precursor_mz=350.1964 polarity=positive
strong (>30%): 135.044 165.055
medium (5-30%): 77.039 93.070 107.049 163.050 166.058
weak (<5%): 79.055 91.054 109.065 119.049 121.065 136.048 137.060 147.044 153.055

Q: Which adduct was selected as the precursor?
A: [M+H]+
Q: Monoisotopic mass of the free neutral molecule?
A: 349.1889
Q: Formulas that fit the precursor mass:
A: C19H27NO5 (+0.6 ppm), C12H25ClFN9 (-4.1 ppm), C17H32FNOS2 (-5.2 ppm), C17H24FN5O2 (-6.5 ppm), C15H23N7O3 (+8.3 ppm); 31 CHNOPSFCl formulas within 10 ppm
Q: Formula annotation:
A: C19H27NO5
Q: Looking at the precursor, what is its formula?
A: C19H28NO5+
Q: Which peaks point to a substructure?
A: 135.044 = methylenedioxybenzyl or methoxybenzoyl, 91.054 = benzyl/tropylium, 77.039 = phenyl
Q: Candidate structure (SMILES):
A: COc1ccc(C(=O)O)cc1CN1CCOCC1CC1CCOCC1
Q: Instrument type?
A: Bruker timsTOF Pro 2
Q: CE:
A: 40 eV
Q: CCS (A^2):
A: 185.3
